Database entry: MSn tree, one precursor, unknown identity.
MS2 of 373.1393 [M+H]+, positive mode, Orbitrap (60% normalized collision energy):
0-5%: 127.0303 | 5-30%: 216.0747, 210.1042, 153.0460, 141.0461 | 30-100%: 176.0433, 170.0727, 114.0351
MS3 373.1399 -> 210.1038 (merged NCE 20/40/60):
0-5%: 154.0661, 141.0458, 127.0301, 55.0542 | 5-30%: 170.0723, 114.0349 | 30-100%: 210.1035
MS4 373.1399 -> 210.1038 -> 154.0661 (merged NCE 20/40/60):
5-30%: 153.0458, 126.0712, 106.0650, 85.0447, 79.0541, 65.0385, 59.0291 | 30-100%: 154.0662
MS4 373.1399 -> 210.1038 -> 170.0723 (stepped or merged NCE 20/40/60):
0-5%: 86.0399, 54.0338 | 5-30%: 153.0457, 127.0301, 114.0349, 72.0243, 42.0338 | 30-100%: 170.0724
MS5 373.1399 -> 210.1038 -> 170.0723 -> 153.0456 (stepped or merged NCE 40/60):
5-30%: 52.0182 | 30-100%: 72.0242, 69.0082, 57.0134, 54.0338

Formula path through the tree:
C15H17F4N6O+ -(C5H4F3N3)-> C10H13FN3O+ -(C2H4N2)-> C8H9FNO+
C15H17F4N6O+ -(C5H4F3N3)-> C10H13FN3O+ -(C3H4)-> C7H9FN3O+ -(H3N)-> C7H6FN2O+
Formula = C15H16F4N6O
Smiles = Cc1nc(N(C)CC2CN(c3cc(C(F)(F)F)ncn3)C2)[nH]c(=O)c1F
